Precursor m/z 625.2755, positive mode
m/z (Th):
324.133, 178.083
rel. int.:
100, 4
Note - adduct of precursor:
[2M+Na]+
MONOISOTOPIC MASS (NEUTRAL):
301.1426
Chemical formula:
C16H19N3O3
What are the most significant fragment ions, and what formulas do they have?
324.133 C16H19N3NaO3+, 178.083 C8H13NNaO2+
What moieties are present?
amide, alcohol, benzene ring
Putative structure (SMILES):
C(C)(NC(=O)C1(O)CCCC1)c1noc(-c2ccccc2)n1
Instrument:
Bruker timsTOF Pro 2
Which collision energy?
60 eV
CCS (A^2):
249.3
